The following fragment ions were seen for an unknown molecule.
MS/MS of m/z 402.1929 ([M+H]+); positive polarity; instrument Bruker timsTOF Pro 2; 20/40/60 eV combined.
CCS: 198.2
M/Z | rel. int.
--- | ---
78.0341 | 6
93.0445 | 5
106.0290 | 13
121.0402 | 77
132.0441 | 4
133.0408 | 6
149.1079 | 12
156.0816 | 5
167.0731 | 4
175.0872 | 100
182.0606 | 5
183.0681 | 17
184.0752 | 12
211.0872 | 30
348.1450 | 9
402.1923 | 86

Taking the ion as [M+H]+, the neutral mass is 402.1929 - 1.0073 = 401.1856 Da.
formula_candidates=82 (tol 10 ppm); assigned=C23H23N5O2; error=+1.1 ppm; rdbe=15
Formulas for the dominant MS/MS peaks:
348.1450 C19H18N5O2+, loss of C4H6
211.0872 C13H11N2O+, loss of C10H13N3O
182.0606 C12H8NO+, loss of C11H16N4O
175.0872 C10H11N2O+, loss of C13H13N3O
149.1079 C9H13N2+, loss of C14H11N3O2
133.0408 C7H5N2O+, loss of C16H19N3O
121.0402 C6H5N2O+, loss of C17H19N3O
106.0290 C6H4NO+, loss of C17H20N4O
78.0341 C5H4N+, loss of C18H20N4O2
Which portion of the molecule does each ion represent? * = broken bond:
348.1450 *Nc1ccc(C(=O)NCc2cccc(NC(=O)c3ccncc3)c2)cn1
211.0872 *Cc1cccc(NC(=O)c2ccncc2)c1
175.0872 *C(=O)c1ccc(NCC2CC2)nc1
149.1079 *c1ccc(NCC2CC2)nc1
Spectrum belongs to 6-[(cyclopropylmethyl)amino]-N-{[3-(pyridine-4-amido)phenyl]methyl}pyridine-3-carboxamide (C23H23N5O2); structure given as O=C(NCc1cccc(NC(=O)c2ccncc2)c1)c1ccc(NCC2CC2)nc1.
